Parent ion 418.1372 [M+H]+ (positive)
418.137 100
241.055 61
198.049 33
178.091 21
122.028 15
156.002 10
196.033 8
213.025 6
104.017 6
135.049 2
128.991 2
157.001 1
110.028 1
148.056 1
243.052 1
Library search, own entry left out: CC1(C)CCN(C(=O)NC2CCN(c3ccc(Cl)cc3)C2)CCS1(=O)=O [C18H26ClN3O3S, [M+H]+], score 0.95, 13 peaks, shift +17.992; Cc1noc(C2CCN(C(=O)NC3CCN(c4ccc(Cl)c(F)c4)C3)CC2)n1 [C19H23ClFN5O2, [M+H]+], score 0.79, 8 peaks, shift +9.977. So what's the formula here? C18H25ClFN3O3S. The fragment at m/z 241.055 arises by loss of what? C7H15NO2S. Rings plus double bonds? 7. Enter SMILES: CC1(C)CCN(C(=O)NC2CCN(c3ccc(Cl)c(F)c3)C2)CCS1(=O)=O. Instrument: Bruker timsTOF Pro 2. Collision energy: stepped 20/40/60 eV. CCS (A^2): 193.6.
